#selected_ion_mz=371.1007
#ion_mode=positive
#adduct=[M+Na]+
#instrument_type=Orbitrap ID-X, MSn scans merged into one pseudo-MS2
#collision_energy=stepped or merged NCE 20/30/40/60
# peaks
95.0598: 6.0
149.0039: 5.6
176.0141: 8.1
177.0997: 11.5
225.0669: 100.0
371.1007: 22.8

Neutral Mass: 348.1119
Formula: C15H19F3N2O2S
Groups: amide; benzene ring; trifluoromethyl
Smiles: O=C(CN=S(=O)(c1ccccc1)C(F)(F)F)N1CCCCCC1
